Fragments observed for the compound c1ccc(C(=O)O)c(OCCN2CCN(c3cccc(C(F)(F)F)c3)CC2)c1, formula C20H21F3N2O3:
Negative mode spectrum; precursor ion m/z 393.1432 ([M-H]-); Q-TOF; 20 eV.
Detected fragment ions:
TALL (over 30%): 93.0353, 393.1440. MEDIUM (5 to 30%): 229.0961, 255.1123. SHORT (up to 5%): 137.0243, 174.0542.
CCS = 196.6
